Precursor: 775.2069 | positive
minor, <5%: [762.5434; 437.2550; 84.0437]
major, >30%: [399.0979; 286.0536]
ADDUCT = [2M+Na]+
NEUTRAL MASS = 376.1093
FORMULA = C18H20N2O5S
RDBE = 10
NAME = 4-(2-{2-[(4-methylphenoxy)methyl]-1,3-thiazol-4-yl}acetyl)morpholine-3-carboxylic acid
SMILES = Cc1ccc(OCc2nc(CC(=O)N3CCOCC3C(=O)O)cs2)cc1
INSTRUMENT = Bruker timsTOF Pro 2
COLLISION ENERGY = 60 eV
CCS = 247.8
